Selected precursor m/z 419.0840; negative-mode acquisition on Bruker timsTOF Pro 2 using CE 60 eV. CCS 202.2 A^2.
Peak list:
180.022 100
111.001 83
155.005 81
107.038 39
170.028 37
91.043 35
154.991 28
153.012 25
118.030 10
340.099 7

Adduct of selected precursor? [M-H]-. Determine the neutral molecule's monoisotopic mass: 420.0911. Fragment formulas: 180.022 C9H7ClNO-, 170.028 C7H8NO2S-, 111.001 C6H4Cl-. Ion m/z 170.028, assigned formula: C7H8NO2S-. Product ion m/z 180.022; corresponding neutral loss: C11H13NO3S. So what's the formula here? C20H21ClN2O4S. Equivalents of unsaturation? 11. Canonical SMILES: CS(=O)(=O)c1ccc(NC(=O)C2CCCN(C(=O)c3ccc(Cl)cc3)C2)cc1. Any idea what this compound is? 1-(4-chlorobenzoyl)-N-(4-methanesulfonylphenyl)piperidine-3-carboxamide.
